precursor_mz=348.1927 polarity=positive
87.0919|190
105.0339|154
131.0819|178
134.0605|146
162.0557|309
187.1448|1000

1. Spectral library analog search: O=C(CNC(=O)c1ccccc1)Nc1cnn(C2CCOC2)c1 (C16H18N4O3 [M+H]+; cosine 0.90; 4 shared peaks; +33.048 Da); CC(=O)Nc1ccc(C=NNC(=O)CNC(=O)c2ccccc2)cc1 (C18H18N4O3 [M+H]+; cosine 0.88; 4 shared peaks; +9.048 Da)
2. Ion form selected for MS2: [M+H]+
3. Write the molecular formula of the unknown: C18H25N3O4
4. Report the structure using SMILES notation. CC(C)COC(=O)N1CCN(C(=O)CNC(=O)c2ccccc2)CC1
5. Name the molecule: 2-methylpropyl 4-[2-(phenylformamido)acetyl]piperazine-1-carboxylate
6. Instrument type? Bruker timsTOF Pro 2
7. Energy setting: 20 eV
8. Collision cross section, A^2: 186.4
